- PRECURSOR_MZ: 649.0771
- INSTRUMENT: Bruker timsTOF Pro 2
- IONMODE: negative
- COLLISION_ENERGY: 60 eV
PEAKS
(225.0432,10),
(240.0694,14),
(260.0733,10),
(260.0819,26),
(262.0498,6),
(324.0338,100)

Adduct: [2M-H]-
Formula: C14H12FNO5S
Smiles: COC(=O)c1ccc(S(=O)(=O)Nc2cc(O)cc(F)c2)cc1
